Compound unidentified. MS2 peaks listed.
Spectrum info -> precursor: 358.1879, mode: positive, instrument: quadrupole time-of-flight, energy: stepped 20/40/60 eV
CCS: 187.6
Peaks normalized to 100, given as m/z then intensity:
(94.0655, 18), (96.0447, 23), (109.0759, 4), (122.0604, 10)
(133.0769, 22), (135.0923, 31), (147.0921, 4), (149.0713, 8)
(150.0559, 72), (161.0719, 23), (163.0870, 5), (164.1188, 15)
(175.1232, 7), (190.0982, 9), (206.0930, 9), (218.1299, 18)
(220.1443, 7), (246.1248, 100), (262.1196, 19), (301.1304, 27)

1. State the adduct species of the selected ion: [M+H]+
2. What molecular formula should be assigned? C18H23N5O3
3. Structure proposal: Cc1ocnc1CNC(=O)C1CC(=O)N(C2CC2)C1c1cnn(C)c1C
